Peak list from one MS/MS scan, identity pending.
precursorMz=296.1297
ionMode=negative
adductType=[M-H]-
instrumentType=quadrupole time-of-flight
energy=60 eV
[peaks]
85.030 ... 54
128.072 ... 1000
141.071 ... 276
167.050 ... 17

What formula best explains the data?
C18H19NO3
Predicted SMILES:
c1(CC(=O)N2CCC(C)(C(=O)O)C2)cccc2ccccc12
